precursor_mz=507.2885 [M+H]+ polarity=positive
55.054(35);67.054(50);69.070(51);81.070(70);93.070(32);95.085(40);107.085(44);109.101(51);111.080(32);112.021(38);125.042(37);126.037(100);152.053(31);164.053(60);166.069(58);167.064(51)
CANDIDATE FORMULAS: C27H42N2O5S (-0.4 ppm), C24H46ClF3O3S (+0.8 ppm), C24H40F2N2O7 (+1.7 ppm), C18H42ClF2N8O2P (-2.5 ppm), C25H47O6PS (-3.7 ppm); 93 CHNOPSFCl formulas within 5 ppm
FORMULA: C27H42N2O5S
CLASS: Epothilones and analogues
GROUPS: lactam, ketone, alcohol, thiazole, epoxide
SMILES: C1CCC2(C)OC2CC(C(C)=Cc2csc(C)n2)NC(=O)CC(O)C(C)(C)C(=O)C(C)C(O)C1C
NAME: Ixabepilone
INSTRUMENT: Orbitrap ID-X
COLLISION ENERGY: NCE 60
